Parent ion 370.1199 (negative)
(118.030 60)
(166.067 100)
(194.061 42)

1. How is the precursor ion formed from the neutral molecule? [M-H]-
2. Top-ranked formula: C22H17N3O3
3. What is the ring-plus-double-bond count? 16
4. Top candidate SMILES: CNC(=O)c1ccc(NC(=O)c2cc(-c3ccco3)nc3ccccc23)cc1
5. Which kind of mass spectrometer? Bruker timsTOF Pro 2
6. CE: 60 eV
7. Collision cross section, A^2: 198.8
